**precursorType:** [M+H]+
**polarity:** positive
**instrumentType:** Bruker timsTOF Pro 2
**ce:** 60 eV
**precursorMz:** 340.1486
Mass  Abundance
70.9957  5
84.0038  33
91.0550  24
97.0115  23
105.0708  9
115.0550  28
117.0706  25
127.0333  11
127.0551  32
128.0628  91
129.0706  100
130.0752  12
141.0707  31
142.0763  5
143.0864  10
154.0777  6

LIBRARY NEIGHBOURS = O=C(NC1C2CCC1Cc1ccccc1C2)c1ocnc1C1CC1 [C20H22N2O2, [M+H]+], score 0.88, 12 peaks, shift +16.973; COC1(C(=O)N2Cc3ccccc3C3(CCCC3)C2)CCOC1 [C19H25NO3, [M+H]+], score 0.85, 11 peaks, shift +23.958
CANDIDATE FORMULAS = C19H21N3OS (+2.3 ppm), C24H18FN (-3.0 ppm), C12H18FN9S (+6.9 ppm), C13H21ClF3N5 (-7.2 ppm); 49 CHNOPSFCl formulas within 10 ppm
FORMULA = C19H21N3OS
PRECURSOR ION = C19H22N3OS+
FRAGMENTS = 141.0707 C11H9+; 129.0706 C10H9+; 128.0628 C10H8+; 127.0551 C10H7+; 127.0333 C5H7N2S+; 117.0706 C9H9+; 115.0550 C9H7+; 91.0550 C7H7+
SMILES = O=C(NC1C2CCC1Cc1ccccc1C2)c1snnc1C1CC1
